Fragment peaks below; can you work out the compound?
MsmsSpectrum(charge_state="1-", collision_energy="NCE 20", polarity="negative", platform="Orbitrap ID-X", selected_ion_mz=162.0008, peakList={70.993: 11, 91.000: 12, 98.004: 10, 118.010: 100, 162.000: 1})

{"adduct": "[M-H]-", "fragments": "118.010 C4H2F2NO-; 98.004 C4HFNO-", "neutral_losses": "CO2 (carbon dioxide) to 118.010", "formula": "C5H3F2NO3", "rdbe": "4", "groups": "carboxylic acid", "smiles": "O=C(O)c1ocnc1C(F)F"}
